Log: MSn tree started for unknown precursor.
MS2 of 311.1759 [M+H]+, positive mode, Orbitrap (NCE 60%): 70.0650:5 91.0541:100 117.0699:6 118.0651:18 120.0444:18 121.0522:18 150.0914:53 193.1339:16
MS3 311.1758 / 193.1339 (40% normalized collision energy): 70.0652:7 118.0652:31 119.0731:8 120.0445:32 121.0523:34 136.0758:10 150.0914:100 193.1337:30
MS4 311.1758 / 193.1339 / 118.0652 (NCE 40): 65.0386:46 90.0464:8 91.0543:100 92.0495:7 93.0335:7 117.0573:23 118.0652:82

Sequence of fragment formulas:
C19H23N2O2+, minus C8H6O gives C11H17N2O+, minus C3H9NO gives C8H8N+
{"formula": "C19H22N2O2", "smiles": "COc1ccccc1N1CCN(C(=O)Cc2ccccc2)CC1", "name": "PTGR2-IN-1"}
